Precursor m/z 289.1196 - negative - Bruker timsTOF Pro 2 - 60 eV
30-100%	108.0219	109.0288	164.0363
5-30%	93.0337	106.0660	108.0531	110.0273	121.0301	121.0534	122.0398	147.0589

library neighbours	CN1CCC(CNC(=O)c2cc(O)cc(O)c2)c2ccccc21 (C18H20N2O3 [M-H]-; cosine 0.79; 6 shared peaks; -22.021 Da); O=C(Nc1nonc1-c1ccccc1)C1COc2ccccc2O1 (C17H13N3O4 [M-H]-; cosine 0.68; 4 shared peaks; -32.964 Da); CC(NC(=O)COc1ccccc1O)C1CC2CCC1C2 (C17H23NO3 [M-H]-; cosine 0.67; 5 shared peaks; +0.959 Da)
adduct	[M-H]-
neutral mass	290.1267
formula	C15H18N2O4
groups	amide, phenol, benzene ring
smiles	Cc1noc(C)c1C(C)CNC(=O)c1cc(O)cc(O)c1
